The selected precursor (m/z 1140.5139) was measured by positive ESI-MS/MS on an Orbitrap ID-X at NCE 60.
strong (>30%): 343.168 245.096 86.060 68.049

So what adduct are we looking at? [M+H]+. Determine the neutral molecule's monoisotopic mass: 1139.5063. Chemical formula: C58H73N7O17. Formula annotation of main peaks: 343.168 C24H23O2+. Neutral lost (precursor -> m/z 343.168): C34H51N7O15. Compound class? Amino acids, peptides, and analogues. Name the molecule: Anidulafungin. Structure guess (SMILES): CCCCCOc1ccc(-c2ccc(-c3ccc(C(=O)NC4CC(O)C(O)NC(=O)C5C(O)C(C)CN5C(=O)C(C(C)O)NC(=O)C(C(O)C(O)c5ccc(O)cc5)NC(=O)C5CC(O)CN5C(=O)C(C(C)O)NC4=O)cc3)cc2)cc1.
